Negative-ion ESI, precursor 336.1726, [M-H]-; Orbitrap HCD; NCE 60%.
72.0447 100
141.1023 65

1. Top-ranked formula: C17H24FN3O3
2. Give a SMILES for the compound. CCOc1ccc(CNC(=O)N2CCCC(C(=O)NC)C2)cc1F
